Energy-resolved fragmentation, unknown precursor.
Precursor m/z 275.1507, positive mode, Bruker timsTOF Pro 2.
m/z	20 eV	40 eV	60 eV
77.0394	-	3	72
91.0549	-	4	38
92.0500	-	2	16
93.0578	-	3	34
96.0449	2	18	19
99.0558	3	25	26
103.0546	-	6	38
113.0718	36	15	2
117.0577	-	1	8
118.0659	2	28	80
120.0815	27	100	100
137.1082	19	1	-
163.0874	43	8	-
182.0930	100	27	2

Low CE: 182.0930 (C8H12N3O2+) most intense. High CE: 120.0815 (C8H10N+) most intense.
1. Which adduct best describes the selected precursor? [M+H]+
2. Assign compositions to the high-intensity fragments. 182.0930 C8H12N3O2+, 163.0874 C9H11N2O+, 137.1082 C8H13N2+, 120.0815 C8H10N+, 118.0659 C8H8N+, 113.0718 C5H9N2O+, 103.0546 C8H7+, 99.0558 C4H7N2O+
3. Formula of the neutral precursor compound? C14H18N4O2
4. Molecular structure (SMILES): Cc1cc(CNC(=O)NCCNc2ccccc2)no1
5. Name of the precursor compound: 3-[(5-methyl-1,2-oxazol-3-yl)methyl]-1-[2-(phenylamino)ethyl]urea
